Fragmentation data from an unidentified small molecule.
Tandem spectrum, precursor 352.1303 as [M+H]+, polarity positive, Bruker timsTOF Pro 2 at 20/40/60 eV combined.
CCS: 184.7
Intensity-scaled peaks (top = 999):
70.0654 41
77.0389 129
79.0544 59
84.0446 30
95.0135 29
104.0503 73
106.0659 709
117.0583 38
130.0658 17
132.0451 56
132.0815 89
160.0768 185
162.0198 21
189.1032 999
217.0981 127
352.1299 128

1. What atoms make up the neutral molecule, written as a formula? C19H17N3O4
2. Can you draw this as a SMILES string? CN(C(=O)c1cc(-c2ccco2)on1)C1CCN(c2ccccc2)C1=O
